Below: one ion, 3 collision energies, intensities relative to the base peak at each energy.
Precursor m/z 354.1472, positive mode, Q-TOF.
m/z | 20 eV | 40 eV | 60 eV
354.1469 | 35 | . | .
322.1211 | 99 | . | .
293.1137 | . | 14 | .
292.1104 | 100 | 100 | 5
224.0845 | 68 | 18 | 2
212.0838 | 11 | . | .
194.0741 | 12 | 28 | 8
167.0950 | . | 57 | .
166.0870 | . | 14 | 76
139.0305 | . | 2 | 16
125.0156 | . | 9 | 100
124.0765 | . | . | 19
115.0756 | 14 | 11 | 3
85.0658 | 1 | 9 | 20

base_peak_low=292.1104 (C16H19ClNO2+); base_peak_high=125.0156 (C7H6Cl+)
1. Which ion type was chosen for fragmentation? [M+H]+
2. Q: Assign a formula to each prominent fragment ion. 322.1211 C17H21ClNO3+, 292.1104 C16H19ClNO2+, 224.0845 C12H15ClNO+, 212.0838 C11H15ClNO+, 194.0741 C11H13ClN+, 167.0950 C9H13NO2+, 166.0870 C9H12NO2+, 139.0305 C8H8Cl+
3. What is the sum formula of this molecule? C18H24ClNO4
4. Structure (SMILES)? COC1(C(=O)N2CCC(O)(Cc3cccc(Cl)c3)C2)CCOCC1
5. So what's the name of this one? 3-[(3-chlorophenyl)methyl]-1-(4-methoxyoxane-4-carbonyl)pyrrolidin-3-ol
